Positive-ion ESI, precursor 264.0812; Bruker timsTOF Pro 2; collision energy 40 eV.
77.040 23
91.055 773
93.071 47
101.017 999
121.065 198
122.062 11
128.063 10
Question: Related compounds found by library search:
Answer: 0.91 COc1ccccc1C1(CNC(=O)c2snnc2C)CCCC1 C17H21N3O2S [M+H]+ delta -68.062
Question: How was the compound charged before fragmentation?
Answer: [M+H]+
Question: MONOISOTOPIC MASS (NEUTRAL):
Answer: 263.0728
Question: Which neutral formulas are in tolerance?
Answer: C7H16F3N3S2 (+0.6 ppm), C8H16ClF2NO4 (+1.3 ppm), C12H13N3O2S (+4.1 ppm); 31 CHNOPSFCl formulas within 10 ppm
Question: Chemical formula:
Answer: C12H13N3O2S
Question: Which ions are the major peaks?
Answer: 121.065 C8H9O+; 101.017 C3H5N2S+; 91.055 C7H7+
Question: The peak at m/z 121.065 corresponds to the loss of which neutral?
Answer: C4H5N3OS
Question: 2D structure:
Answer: COc1ccccc1CNC(=O)c1snnc1C
Question: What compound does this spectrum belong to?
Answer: N-[(2-methoxyphenyl)methyl]-4-methyl-1,2,3-thiadiazole-5-carboxamide
